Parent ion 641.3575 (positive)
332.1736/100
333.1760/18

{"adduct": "[2M+Na]+", "neutral_mass": "309.1841", "formula": "C19H23N3O", "precursor_ion": "C38H46N6NaO2+", "instrument": "Bruker timsTOF Pro 2", "collision_energy": "40 eV", "ccs": "250.4"}
